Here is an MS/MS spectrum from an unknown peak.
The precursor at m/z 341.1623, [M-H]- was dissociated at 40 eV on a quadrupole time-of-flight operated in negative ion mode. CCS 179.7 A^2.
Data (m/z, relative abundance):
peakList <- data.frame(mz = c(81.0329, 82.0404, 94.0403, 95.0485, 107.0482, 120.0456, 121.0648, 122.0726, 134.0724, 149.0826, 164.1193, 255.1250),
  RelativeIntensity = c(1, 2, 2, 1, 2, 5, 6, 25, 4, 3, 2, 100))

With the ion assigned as [M-H]-, the free molecule has mass 341.1623 + 1.0073 = 342.1696.
formula_candidates=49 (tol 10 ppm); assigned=C18H22N4O3; error=+1.1 ppm; rdbe=10
Peak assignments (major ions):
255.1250 C14H15N4O-, loss of C4H6O2
134.0724 C7H8N3-, loss of C11H13NO3
122.0726 C6H8N3-, loss of C12H13NO3
120.0456 C7H6NO-, loss of C11H15N3O2
Substructures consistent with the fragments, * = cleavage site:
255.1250 *c1cccc(C(=O)N2CCCC(c3nncn3*)C2)c1
122.0726 *C(*)c1nncn1C(C)C
In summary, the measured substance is n1(C(C)C)cnnc1C1CCCN(C(=O)c2cccc(C(=O)O)c2)C1, of composition C18H22N4O3.
